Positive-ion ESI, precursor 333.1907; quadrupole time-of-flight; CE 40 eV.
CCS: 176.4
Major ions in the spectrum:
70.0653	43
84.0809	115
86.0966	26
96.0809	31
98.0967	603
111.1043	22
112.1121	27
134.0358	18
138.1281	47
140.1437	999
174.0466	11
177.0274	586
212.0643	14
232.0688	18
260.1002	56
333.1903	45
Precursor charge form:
[M+H]+
Formula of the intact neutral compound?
C15H23F3N4O
Fragment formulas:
260.1002 C11H13F3N3O+, 177.0274 C6H4F3N2O+, 140.1437 C9H18N+, 138.1281 C9H16N+, 98.0967 C6H12N+, 96.0809 C6H10N+, 84.0809 C5H10N+, 70.0653 C4H8N+
Neutral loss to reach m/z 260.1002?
C4H11N
Molecular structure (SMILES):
CCCCN1CCC(NC(=O)c2cn(C)nc2C(F)(F)F)CC1
